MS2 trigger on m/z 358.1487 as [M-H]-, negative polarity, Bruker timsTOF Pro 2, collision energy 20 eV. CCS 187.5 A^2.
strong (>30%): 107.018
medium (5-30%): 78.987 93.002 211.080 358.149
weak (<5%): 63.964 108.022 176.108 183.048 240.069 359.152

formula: C20H25NO3S
smiles: CC(NC(=O)C(C)S(=O)(=O)CCCc1ccccc1)c1ccccc1
name: N-(1-phenylethyl)-2-(3-phenylpropanesulfonyl)propanamide
